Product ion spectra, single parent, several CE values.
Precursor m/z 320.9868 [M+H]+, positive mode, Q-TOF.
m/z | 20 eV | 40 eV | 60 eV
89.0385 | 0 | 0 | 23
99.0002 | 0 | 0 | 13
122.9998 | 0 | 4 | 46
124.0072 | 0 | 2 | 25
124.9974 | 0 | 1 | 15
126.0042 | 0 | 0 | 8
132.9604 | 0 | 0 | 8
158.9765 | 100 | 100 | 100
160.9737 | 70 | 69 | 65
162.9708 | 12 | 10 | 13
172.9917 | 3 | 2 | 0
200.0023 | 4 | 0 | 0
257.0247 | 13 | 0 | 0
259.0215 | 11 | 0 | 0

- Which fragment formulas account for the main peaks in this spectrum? 158.9765 C7H5Cl2+; 122.9998 C7H4Cl+; 89.0385 C7H5+
- Which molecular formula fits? C11H10Cl2N2O3S
- Which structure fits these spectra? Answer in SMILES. Cc1noc(CS(=O)(=O)Cc2ccc(Cl)cc2Cl)n1
